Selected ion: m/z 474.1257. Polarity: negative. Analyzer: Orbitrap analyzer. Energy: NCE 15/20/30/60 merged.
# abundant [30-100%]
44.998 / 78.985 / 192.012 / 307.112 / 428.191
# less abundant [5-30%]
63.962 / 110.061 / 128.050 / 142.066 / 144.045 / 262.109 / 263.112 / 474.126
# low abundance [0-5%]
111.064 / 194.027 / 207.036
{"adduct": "[M-H]-", "neutral_mass": "475.1333", "formula": "C23H26ClN3O4S", "fragments": "307.112 C15H19N2O3S-, 194.027 C9H8NO2S-, 192.012 C9H6NO2S-, 78.985 CH3O2S-, 63.962 O2S-", "smiles": "CCN(CC)C(=O)Cn1cc(S(=O)(=O)CC(=O)NCc2ccccc2Cl)c2ccccc21"}
